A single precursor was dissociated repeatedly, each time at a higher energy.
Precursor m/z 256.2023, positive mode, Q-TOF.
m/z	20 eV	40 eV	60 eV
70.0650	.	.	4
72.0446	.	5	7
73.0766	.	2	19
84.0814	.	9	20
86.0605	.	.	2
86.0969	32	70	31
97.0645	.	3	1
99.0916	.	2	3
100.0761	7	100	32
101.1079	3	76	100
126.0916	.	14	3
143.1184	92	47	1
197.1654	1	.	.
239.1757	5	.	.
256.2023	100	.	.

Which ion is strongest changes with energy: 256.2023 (C13H26N3O2+) at the low end, 101.1079 (C5H13N2+) at the high end.
1. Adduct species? [M+H]+
2. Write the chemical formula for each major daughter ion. 143.1184 C7H15N2O+, 126.0916 C7H12NO+, 101.1079 C5H13N2+, 100.0761 C5H10NO+, 86.0969 C5H12N+, 84.0814 C5H10N+, 73.0766 C3H9N2+
3. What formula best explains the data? C13H25N3O2
4. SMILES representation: CC(C)CC(N)C(=O)N1CCCN(C(C)=O)CC1
